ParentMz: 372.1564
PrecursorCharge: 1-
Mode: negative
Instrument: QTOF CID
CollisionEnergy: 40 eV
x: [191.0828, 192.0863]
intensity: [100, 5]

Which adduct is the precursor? [M+HCOO]-
Which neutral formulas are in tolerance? C18H21N3O3 (-0.3 ppm), C9H23FN7O3P (-0.6 ppm), C12H22N7O2P (+2.9 ppm), C11H18FN9O2 (+4.4 ppm), C10H22FN5O6 (+8.5 ppm); 37 CHNOPSFCl formulas within 10 ppm
Which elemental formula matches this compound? C18H21N3O3
Annotated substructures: amide; alcohol; aniline nitrogen; benzene ring; pyridine
Structure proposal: CN1CCOc2ccc(C(=O)NCC(CO)c3cccnc3)cc21
